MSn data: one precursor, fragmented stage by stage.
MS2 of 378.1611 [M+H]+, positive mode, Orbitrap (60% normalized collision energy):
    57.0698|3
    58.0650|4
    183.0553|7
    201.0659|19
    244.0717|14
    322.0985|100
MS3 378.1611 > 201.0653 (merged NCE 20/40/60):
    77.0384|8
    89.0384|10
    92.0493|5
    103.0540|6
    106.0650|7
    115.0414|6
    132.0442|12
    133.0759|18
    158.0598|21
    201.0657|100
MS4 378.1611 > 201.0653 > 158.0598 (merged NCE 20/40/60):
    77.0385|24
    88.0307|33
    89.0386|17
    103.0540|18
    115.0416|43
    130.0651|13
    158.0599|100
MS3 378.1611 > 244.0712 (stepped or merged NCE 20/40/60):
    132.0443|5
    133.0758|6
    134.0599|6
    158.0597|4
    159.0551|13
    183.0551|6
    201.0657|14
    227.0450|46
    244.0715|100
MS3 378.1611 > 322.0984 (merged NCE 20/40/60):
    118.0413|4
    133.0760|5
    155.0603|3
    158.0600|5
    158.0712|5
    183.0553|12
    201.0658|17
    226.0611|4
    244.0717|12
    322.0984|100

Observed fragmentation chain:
C22H21FN3O2+ -(C4H8)-> C18H13FN3O2+
What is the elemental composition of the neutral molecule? C22H20FN3O2. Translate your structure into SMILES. CC(C)Cn1c(-c2ccc(F)cc2)nc2c(c(=O)c3ccccc3n2C)c1=O.
